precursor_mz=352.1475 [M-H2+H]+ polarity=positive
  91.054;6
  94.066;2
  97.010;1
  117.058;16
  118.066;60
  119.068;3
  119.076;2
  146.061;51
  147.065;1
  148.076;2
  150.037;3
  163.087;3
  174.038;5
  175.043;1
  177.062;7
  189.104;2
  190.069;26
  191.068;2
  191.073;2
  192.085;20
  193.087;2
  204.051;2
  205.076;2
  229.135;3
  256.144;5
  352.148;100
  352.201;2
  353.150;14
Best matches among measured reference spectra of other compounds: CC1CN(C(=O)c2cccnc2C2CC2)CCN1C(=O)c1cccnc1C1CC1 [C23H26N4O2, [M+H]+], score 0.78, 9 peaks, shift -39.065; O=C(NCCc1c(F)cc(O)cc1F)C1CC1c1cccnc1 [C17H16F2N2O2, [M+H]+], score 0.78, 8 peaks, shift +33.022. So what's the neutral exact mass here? 353.1562. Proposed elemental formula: C20H23N3OS. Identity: 3-(3-{4H,5H,6H-cyclopenta[d][1,3]thiazol-2-yl}piperidine-1-carbonyl)-5-cyclopropylpyridine. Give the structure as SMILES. O=C(c1cncc(C2CC2)c1)N1CCCC(c2nc3c(s2)CCC3)C1. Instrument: Bruker timsTOF Pro 2. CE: 20/40/60 eV combined. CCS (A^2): 151.7.
